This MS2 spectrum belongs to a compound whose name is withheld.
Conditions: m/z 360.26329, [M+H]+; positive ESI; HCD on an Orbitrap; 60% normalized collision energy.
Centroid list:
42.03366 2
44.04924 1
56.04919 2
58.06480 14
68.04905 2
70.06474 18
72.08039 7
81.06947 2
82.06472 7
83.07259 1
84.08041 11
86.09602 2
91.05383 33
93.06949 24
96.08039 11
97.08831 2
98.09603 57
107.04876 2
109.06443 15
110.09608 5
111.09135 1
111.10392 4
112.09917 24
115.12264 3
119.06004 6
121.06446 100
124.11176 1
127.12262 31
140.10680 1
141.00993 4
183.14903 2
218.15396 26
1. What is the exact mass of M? 359.2573
2. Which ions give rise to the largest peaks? 218.15396 C14H20NO+; 127.12262 C7H15N2+; 121.06446 C8H9O+; 112.09917 C6H12N2+; 98.09603 C6H12N+; 93.06949 C7H9+; 91.05383 C7H7+; 70.06474 C4H8N+
3. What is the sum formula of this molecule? C21H33N3O2
4. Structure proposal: Cc1ccccc1OCC(=O)N1CCC(CN2CCN(C)CC2C)CC1
